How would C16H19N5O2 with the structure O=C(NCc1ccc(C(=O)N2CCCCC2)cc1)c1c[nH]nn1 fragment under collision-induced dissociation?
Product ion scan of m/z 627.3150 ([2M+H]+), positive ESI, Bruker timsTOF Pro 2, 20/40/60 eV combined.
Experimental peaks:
m/z 174.1277(3) [C12H16N+], 201.0655(3) [C11H9N2O2+], 202.1229(26) [C13H16NO+], 229.1333(3) [C14H17N2O+], 257.1274(7), 286.1542(4), 314.1617(100) [C16H20N5O2+].
Collision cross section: 254.0
